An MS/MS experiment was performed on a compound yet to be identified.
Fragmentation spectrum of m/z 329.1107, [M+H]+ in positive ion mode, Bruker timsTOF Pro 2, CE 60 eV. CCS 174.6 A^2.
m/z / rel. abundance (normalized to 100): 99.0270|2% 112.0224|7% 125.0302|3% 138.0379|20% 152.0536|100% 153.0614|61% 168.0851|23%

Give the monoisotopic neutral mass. 328.1028
Which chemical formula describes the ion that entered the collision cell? C13H21N4O2S2+
Determine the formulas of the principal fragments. 168.0851 C9H14NS+, 153.0614 C8H11NS+, 152.0536 C8H10NS+
Assigned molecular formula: C13H20N4O2S2
Annotated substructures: sulfonamide, pyrazole, thiazole
Annotated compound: N-[1-(4-tert-butyl-1,3-thiazol-2-yl)ethyl]-1-methyl-1H-pyrazole-4-sulfonamide
SMILES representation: CC(NS(=O)(=O)c1cnn(C)c1)c1nc(C(C)(C)C)cs1
